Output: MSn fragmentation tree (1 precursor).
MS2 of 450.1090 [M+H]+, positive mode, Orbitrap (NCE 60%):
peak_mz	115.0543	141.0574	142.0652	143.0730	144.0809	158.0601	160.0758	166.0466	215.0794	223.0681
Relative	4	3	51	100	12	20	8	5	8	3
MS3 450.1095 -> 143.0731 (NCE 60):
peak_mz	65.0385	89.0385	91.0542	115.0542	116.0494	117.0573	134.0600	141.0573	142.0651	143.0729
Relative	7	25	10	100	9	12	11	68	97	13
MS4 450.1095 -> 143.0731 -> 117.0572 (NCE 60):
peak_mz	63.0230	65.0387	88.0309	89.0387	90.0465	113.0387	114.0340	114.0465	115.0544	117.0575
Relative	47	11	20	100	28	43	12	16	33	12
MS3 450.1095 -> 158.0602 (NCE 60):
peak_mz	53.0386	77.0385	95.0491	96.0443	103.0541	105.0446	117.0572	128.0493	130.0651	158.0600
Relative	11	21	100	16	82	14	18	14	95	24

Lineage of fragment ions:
C21H19F3N3O3S+ -(C11H10F3N2O3S)-> C10H9N+ -(C2H2)-> C8H7N+
C21H19F3N3O3S+ -(C11H11F3N2O2S)-> C10H8NO+
Question: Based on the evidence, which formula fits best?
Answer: C21H18F3N3O3S
Question: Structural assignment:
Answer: c12ccc(C)c(S(=O)(=O)N3CCNC(=O)C3c3ccc(C(F)(F)F)cc3)c1cccn2
